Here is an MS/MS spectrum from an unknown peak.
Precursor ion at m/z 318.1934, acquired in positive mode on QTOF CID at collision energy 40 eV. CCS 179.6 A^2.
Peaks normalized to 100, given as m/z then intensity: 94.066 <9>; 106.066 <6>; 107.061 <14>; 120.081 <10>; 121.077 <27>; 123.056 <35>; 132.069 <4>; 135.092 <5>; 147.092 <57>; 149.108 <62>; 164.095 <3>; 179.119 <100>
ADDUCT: [M+H]+
FRAGMENTS: 179.119 C10H15N2O+, 149.108 C9H13N2+, 147.092 C9H11N2+, 123.056 C6H7N2O+, 121.077 C7H9N2+, 120.081 C8H10N+, 107.061 C6H7N2+, 106.066 C7H8N+
FORMULA: C16H23N5O2
GROUPS: amide; methoxy; imidazole; pyrazole
SMILES: c1(C(=O)NC2CCCc3cnn(CCOC)c32)nc(C)[nH]c1C
NAME: N-[1-(2-methoxyethyl)-4,5,6,7-tetrahydro-1H-indazol-7-yl]-2,5-dimethyl-1H-imidazole-4-carboxamide
